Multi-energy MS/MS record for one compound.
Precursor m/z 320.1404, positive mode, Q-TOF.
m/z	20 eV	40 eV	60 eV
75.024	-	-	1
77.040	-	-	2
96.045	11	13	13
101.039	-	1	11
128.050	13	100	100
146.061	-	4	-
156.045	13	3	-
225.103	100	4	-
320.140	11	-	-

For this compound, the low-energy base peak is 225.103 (C14H13N2O+) and the high-energy base peak is 128.050 (C9H6N+).
1. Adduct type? [M+H]+
2. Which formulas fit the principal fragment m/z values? 225.103 C14H13N2O+, 156.045 C10H6NO+, 128.050 C9H6N+, 96.045 C5H6NO+
3. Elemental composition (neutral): C19H17N3O2
4. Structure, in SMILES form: O(c1ccncc1)C1CCN(C(=O)c2nccc3ccccc23)C1
